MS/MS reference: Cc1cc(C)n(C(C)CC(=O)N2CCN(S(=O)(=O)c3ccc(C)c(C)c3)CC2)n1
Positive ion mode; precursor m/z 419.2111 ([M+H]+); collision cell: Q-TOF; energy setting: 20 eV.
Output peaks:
# major
165.1029 [C9H13N2O+]; 419.2124 [C21H31N4O3S+]
# moderate
97.0763 [C5H9N2+]; 323.1433 [C16H23N2O3S+]
# minor
255.1169
